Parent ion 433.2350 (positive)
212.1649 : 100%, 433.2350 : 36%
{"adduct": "[M+H]+", "formula": "C23H32N2O6", "smiles": "OC1(CN2CCC(COc3noc4cccc(OC5CCOC5)c34)CC2)CCOCC1", "instrument": "Orbitrap ID-X", "collision_energy": "NCE 20"}
